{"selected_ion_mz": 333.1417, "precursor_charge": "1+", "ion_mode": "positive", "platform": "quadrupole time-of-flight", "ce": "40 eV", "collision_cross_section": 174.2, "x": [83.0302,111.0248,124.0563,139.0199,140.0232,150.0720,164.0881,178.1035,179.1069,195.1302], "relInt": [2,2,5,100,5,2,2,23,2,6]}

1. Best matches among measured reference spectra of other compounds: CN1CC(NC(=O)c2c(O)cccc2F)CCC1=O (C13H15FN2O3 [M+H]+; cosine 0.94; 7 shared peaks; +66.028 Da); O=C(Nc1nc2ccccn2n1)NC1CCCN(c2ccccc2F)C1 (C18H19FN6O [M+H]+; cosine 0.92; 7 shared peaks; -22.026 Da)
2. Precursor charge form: [M+H]+
3. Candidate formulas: C13H24N4O2S2 (+1.1 ppm), C12H26ClFN2O3S (+2.3 ppm), C18H18F2N2O2 (+2.4 ppm), C15H25ClN2O2S (+5.7 ppm); 62 CHNOPSFCl formulas within 10 ppm
4. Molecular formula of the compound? C18H18F2N2O2
5. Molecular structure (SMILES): O=C(NCC1CCN(c2ccccc2F)C1)c1ccc(O)cc1F
